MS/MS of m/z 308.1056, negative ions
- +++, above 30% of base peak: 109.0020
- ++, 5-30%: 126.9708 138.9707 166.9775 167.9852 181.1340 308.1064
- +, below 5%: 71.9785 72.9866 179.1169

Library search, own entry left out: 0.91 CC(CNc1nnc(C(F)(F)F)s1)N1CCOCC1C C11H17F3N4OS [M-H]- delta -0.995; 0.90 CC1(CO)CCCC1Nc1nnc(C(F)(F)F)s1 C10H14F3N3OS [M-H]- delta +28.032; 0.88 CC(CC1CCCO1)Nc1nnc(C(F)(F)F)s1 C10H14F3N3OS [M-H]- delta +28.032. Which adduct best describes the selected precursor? [M-H]-. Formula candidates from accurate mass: C12H18F3N3OS (+2.0 ppm), C17H15F4N (-3.8 ppm), C12H21FNO5P (-4.1 ppm); 39 CHNOPSFCl formulas within 10 ppm. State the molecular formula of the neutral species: C12H18F3N3OS. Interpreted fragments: 167.9852 C3HF3N3S-. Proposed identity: 2-(3-{[5-(trifluoromethyl)-1,3,4-thiadiazol-2-yl]amino}propyl)cyclohexan-1-ol. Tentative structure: OC1CCCCC1CCCNc1nnc(C(F)(F)F)s1. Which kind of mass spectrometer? Bruker timsTOF Pro 2. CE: 40 eV. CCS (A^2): 167.0.
